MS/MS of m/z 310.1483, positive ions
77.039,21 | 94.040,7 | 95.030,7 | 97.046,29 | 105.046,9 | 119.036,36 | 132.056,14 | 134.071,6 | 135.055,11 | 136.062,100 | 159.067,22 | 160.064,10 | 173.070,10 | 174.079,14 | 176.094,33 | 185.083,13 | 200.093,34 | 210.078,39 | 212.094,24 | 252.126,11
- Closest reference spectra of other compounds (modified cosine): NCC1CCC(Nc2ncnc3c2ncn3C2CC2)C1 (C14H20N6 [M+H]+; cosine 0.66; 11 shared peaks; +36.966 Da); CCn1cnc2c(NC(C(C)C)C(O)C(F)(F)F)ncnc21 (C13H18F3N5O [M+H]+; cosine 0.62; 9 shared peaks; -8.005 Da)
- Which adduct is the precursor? [M+H]+
- Predicted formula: C14H17F2N5O
- Hallmark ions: 136.062 = protonated adenine
- What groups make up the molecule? alcohol; imidazole; pyrimidine
- Give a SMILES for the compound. OC1C(Nc2ncnc3c2ncn3C2CC2)CCCC1(F)F
- Instrument: Bruker timsTOF Pro 2
- Which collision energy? 60 eV
- Collision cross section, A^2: 169.6
